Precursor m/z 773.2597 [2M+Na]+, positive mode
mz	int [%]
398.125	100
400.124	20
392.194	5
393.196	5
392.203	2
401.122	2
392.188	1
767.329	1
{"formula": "C19H22ClN3O3", "instrument": "Bruker timsTOF Pro 2", "collision_energy": "20 eV", "ccs": "277.2"}
